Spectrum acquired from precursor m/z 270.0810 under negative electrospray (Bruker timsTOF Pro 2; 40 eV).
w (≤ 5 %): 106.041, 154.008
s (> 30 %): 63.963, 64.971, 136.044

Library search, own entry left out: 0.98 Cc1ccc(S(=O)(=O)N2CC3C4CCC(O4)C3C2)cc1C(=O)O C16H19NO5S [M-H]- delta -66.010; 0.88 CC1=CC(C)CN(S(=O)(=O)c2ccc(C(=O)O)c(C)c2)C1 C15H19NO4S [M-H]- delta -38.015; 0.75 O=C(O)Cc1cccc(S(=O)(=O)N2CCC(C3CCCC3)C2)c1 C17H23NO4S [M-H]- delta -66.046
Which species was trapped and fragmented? [M-H]-
Neutral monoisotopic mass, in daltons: 271.0878
Candidate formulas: C12H17NO4S (+1.7 ppm), C10H19F2NOS2 (+2.4 ppm), C8H16F2N3O3P (-5.4 ppm), C16H9N5 (+9.2 ppm), C8H10F5N5 (+9.7 ppm); 23 CHNOPSFCl formulas within 10 ppm
What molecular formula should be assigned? C12H17NO4S
Deduced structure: S(=O)(=O)(c1cc(C(=O)O)ccc1C)N(CC)CC
